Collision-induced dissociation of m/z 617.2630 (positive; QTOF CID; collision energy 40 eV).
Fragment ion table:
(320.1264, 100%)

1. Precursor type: [2M+Na]+
2. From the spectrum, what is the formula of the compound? C18H19NO3
3. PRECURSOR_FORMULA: C36H38N2NaO6+
4. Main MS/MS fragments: 320.1264 C18H19NNaO3+
